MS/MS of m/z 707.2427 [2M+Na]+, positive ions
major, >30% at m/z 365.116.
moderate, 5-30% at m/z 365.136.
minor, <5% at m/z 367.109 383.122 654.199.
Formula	C16H18N6OS
Instrument	Bruker timsTOF Pro 2
Collision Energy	20 eV
Ccs	254.6
